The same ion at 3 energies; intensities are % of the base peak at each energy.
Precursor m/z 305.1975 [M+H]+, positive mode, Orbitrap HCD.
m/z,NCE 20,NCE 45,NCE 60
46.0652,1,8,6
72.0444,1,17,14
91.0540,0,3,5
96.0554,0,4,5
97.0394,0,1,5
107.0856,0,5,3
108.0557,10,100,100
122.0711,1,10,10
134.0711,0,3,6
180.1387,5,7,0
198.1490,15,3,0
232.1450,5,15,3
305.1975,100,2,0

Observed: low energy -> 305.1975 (C16H25N4O2+) base peak; high energy -> 108.0557 (C5H6N3+) base peak.
{"formula": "C16H24N4O2", "smiles": "CN(C)C(=O)C1CCC(C2CCN(c3ncccn3)CC2)O1"}
